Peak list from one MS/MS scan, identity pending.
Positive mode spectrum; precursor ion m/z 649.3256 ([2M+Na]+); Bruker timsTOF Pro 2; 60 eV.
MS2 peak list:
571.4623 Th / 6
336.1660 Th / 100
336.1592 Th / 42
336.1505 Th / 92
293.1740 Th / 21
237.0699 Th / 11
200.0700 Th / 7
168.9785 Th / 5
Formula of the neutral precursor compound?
C19H23NO3
Proper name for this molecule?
4,7,7-trimethyl-1-(1,2,3,4-tetrahydroquinoline-1-carbonyl)-2-oxabicyclo[2.2.1]heptan-3-one
Can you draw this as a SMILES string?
C(=O)(N1CCCc2ccccc21)C12CCC(C)(C(=O)O1)C2(C)C
